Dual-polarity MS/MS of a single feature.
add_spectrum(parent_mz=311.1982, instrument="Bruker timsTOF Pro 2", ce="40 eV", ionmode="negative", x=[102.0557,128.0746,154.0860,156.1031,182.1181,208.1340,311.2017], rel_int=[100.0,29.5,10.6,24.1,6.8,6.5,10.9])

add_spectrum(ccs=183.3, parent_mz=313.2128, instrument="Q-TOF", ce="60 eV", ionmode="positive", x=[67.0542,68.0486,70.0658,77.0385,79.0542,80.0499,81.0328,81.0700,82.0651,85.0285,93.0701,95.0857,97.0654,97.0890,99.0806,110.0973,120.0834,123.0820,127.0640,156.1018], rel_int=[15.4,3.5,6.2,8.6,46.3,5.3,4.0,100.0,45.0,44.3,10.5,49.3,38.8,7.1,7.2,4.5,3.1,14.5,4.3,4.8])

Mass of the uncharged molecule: 312.2055 from 311.1982 as [M-H]-, 312.2055 from 313.2128 as [M+H]+.
FORMULA: C16H28N2O4
FRAGMENTS: from the [M+H]+ precursor, 95.0857 C7H11+; 85.0285 C4H5O2+; 82.0651 C5H8N+; 81.0700 C6H9+; 79.0542 C6H7+
SMILES: CCN(CC(=O)O)C1CC(NC(=O)CCC2CCCCO2)C1
